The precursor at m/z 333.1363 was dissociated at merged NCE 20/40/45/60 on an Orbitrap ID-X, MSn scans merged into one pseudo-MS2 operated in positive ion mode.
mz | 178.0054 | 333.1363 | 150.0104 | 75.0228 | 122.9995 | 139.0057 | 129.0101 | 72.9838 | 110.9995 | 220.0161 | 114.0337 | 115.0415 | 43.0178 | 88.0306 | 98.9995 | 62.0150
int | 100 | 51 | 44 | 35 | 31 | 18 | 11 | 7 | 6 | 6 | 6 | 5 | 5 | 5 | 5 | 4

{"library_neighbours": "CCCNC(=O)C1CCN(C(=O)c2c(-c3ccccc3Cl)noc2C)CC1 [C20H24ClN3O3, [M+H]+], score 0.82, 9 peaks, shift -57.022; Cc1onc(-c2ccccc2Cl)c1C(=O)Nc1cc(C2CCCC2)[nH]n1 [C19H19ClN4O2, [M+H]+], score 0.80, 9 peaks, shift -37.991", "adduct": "[M+H]+", "candidate_formulas": "C18H21ClN2O2 (-0.4 ppm), C9H23ClFN6O2P (-0.7 ppm), C13H22Cl2N6 (+2.2 ppm), C12H21F4N2O2P (+4.1 ppm), C11H18ClFN8O (+4.2 ppm); 28 CHNOPSFCl formulas within 5 ppm", "formula": "C18H21ClN2O2", "fragments": "178.0054 C9H5ClNO+, 150.0104 C8H5ClN+, 75.0228 C6H3+", "groups": "amide; benzene ring; piperidine; aryl chloride", "smiles": "C(=O)(c1c(-c2ccccc2Cl)noc1C)N1CC(C)CC(C)C1"}
